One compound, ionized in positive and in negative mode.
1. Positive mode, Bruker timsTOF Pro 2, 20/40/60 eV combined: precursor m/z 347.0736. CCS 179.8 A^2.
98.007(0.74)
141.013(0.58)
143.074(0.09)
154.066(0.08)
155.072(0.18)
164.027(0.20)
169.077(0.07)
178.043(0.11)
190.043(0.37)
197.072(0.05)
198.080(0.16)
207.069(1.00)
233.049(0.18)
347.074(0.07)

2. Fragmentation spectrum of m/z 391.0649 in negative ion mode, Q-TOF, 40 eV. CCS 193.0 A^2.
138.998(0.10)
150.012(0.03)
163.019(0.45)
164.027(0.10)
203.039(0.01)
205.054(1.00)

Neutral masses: 346.0663 from 347.0736 as [M+H]+; 346.0667 from 391.0649 as [M+HCOO]-.
- Neutral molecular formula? C16H15ClN4OS
- Can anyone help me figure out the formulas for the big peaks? from the [M+HCOO]- precursor, 205.054 C11H10ClN2-; 164.027 C9H7ClN-; 138.998 C5H3N2OS-
- Which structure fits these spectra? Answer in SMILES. O=C(NCc1cscn1)N1CCn2c(cc3c(Cl)cccc32)C1
